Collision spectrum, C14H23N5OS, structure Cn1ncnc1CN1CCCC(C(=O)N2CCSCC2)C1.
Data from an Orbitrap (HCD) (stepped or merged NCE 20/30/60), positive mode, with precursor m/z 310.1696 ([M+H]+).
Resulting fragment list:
96.0807; I=7 C6H10N+ | 98.0963; I=16 C6H12N+ | 116.0528; I=14 C5H10NS+ | 124.0756; I=5 C7H10NO+ | 126.0912; I=12 C7H12NO+ |
184.0792; I=16 C9H14NOS+ | 227.1213; I=100 C11H19N2OS+ | 310.1695; I=67 C14H24N5OS+
